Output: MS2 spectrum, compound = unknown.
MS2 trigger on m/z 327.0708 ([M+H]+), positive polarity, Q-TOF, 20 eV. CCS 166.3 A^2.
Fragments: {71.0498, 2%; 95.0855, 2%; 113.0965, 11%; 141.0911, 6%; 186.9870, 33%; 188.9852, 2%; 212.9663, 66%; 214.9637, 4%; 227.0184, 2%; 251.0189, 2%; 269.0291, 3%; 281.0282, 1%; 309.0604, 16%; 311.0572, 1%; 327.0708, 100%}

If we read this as [M+H]+, the neutral should be 327.0708 - 1.0073 = 326.0635 Da.
Allowing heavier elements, C14H19BrN2O2 fits at +1.6 ppm (RDBE 6).
How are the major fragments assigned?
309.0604 C14H18BrN2O+, loss of water (H2O)
212.9663 C7H6BrN2O+, loss of C7H14O
186.9870 C6H8BrN2+, loss of C8H12O2
141.0911 C8H13O2+, loss of C6H7BrN2
113.0965 C7H13O+, loss of C7H7BrN2O
Substructure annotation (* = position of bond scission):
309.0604 *CCCC(C(=O)Nc1ncc(Br)cc1C)C(*)CC
212.9663 *C(=O)Nc1ncc(Br)cc1C
186.9870 *Nc1ncc(Br)cc1C
141.0911 *C(=O)C1CCCOC1CC
Best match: CCC1OCCCC1C(=O)Nc1ncc(Br)cc1C [C14H19BrN2O2]
